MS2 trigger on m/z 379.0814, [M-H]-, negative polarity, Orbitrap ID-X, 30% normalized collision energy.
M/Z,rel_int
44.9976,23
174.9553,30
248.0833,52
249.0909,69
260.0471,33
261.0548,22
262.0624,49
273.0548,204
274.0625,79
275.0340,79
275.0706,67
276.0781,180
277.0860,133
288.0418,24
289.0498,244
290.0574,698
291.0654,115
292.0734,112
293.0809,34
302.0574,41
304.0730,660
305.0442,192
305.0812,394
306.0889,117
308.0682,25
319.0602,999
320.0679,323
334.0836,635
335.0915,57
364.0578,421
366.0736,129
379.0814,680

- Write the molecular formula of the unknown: C21H16O7
- Structure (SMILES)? COc1cc2c(O)c3c(c(-c4ccc5c(c4)OCO5)c2cc1OC)C(=O)OC3
- Putative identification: Diphyllin
